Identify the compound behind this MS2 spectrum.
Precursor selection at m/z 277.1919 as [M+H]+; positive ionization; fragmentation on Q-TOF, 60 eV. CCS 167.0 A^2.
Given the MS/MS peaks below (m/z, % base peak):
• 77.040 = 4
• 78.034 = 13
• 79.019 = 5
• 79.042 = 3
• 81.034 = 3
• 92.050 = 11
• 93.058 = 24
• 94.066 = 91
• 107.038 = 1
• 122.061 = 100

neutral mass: 276.1838
formula: C16H24N2O2
groups: methoxy; secondary amine; pyridine
smiles: COc1ccc(CNC2C3CCCOC3C2(C)C)cn1
